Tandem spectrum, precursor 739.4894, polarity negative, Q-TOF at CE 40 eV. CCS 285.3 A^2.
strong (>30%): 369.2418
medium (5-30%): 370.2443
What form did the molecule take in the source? [2M-H]-. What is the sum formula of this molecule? C20H30N6O. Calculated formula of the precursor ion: C40H59N12O2-. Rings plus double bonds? 9.
